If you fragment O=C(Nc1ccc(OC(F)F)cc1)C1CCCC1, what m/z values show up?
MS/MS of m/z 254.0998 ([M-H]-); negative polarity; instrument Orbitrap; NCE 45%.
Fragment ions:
W (0-5%) | 41.9985, 90.0351, 137.0285
M (5-30%) | 107.0379, 118.0301, 139.0204, 158.0426, 203.0954, 234.0937, 254.1000
S (30-100%) | 134.0250, 138.0363, 186.0926
